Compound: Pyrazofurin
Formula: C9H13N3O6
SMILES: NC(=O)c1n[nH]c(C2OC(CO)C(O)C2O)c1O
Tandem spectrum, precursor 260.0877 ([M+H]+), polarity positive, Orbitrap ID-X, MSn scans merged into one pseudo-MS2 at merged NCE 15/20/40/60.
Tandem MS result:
55.0178,140 = C3H3O+;67.0290,233 = C3H3N2+;67.0542,149;79.0178,127 = C5H3O+;123.0189,568 = C5H3N2O2+;123.0440,130;141.0295,245 = C5H5N2O3+;153.0295,393 = C6H5N2O3+;170.0563,172 = C6H8N3O3+;171.0402,160 = C6H7N2O4+;207.0403,344 = C9H7N2O4+;224.0670,164 = C9H10N3O4+;225.0509,1000 = C9H9N2O5+
